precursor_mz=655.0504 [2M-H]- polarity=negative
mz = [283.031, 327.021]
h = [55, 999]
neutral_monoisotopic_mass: 328.0285
Composition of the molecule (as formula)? C13H13ClN2O4S
MS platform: Bruker timsTOF Pro 2
Which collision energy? 20 eV
Collision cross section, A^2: 231.1
